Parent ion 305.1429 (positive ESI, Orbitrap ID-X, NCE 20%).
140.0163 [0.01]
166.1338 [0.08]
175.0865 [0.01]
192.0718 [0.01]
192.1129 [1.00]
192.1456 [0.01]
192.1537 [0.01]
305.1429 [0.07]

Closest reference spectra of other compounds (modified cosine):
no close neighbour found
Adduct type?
[M+H]+
Formulas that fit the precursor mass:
C15H20N4OS (-0.5 ppm), C10H23F2N2O4P (-2.4 ppm), C14H24O5S (+3.9 ppm); 16 CHNOPSFCl formulas within 5 ppm
Which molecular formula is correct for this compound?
C15H20N4OS
In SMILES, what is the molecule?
Cc1cscc1NC(=O)N1CCCC(c2ccn(C)n2)C1
